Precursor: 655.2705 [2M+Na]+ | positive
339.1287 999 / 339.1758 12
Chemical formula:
C15H19F3N2O2
Precursor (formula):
C30H38F6N4NaO4+
Which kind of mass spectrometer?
Bruker timsTOF Pro 2
Collision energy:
20 eV
CCS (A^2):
239.7
